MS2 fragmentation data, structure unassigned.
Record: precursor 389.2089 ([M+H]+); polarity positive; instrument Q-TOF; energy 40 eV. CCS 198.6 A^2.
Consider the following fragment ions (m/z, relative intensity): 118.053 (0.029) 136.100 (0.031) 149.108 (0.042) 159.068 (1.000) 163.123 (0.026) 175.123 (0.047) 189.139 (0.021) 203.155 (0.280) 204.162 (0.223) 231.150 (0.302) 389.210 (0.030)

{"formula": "C22H24N6O", "smiles": "c1(-c2noc(C3CCn4c(cnc4C4CCCCC4)C3)n2)cnc2ccccn12"}
